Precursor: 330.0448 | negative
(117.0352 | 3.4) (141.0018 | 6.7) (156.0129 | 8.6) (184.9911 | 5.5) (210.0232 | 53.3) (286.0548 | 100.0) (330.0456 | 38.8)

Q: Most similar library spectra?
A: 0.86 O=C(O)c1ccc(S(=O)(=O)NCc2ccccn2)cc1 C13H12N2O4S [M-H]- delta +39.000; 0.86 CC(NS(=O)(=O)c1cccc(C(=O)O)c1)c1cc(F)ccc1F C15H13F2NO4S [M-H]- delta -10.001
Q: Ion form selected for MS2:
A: [M-H]-
Q: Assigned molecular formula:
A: C16H13NO5S
Q: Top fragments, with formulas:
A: 286.0548 C15H12NO3S-; 210.0232 C9H8NO3S-; 184.9911 C7H5O4S-; 156.0129 C6H6NO2S-; 141.0018 C6H5O2S-
Q: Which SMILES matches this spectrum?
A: O=C(O)c1cccc(S(=O)(=O)NCc2cc3ccccc3o2)c1
Q: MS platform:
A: Bruker timsTOF Pro 2
Q: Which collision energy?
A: 20 eV
Q: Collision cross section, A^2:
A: 171.4
